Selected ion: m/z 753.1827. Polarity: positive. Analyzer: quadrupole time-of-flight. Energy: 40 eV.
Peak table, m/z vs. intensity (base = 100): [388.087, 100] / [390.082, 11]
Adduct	[2M+Na]+
Formula	C17H20ClN3O2S
Precursor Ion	C34H40Cl2N6NaO4S2+
